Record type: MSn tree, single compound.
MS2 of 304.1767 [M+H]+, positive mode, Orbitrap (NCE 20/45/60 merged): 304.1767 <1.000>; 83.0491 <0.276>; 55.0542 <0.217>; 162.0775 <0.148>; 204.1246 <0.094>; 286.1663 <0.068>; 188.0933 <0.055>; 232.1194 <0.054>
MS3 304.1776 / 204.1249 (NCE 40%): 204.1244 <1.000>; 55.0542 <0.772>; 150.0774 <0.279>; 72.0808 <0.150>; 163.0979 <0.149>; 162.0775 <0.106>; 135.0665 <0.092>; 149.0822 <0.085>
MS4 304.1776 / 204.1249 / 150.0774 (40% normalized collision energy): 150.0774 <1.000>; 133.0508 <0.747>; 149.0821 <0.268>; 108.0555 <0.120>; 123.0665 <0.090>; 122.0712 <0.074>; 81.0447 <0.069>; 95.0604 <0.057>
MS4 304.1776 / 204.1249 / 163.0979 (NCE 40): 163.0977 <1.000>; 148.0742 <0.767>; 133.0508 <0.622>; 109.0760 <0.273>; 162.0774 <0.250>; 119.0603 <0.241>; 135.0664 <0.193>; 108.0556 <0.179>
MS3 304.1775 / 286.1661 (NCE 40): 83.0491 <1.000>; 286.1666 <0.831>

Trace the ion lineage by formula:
C15H22N5O2+, minus C5H8O2 gives C10H14N5+, minus C4H6 gives C6H8N5+
C15H22N5O2+, minus C5H8O2 gives C10H14N5+, minus C2H3N gives C8H11N4+
C15H22N5O2+, minus H2O gives C15H20N5O+
- Formula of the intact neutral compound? C15H21N5O2
- Predicted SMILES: Cn1ncc2c(N3CC(C)(C)OC4(CCOC4)C3)ncnc21
